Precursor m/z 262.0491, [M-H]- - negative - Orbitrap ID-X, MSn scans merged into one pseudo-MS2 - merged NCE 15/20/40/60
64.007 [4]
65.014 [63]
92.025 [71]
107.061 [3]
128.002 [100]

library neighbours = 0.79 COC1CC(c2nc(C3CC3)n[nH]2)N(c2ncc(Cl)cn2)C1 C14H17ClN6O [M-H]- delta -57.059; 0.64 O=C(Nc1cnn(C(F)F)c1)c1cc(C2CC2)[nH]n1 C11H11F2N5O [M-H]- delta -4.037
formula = C11H10ClN5O
rdbe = 9
smiles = Cc1ccc(NC(=O)Nc2cncc(Cl)n2)cn1
